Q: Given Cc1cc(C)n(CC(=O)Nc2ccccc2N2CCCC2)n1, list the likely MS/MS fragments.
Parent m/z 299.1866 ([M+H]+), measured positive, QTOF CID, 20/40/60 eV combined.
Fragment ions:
strong (>30%)	109.076 / 137.071 / 299.187 / 163.124 / 203.119
medium (5-30%)	82.065 / 161.108 / 133.076 / 119.061 / 92.050 / 139.087 / 121.076
CCS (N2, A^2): 172.3
